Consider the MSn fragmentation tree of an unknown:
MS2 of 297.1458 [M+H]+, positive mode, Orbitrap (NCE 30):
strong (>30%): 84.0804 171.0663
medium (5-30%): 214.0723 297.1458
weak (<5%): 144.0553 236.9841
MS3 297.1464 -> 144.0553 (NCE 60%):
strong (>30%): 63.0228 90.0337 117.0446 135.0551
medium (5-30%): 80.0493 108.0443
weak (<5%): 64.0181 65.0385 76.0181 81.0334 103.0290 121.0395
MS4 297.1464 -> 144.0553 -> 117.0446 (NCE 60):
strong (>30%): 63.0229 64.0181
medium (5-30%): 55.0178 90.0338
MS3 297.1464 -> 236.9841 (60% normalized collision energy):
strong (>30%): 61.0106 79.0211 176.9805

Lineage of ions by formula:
C15H17N6O+ -(C7H11N3O)-> C8H6N3+ -(CHN)-> C7H5N2+
Question: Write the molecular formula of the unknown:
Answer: C15H16N6O
Question: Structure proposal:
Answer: n1ccc(-c2noc(C3CCCN3C)n2)cc1-n1ccnc1
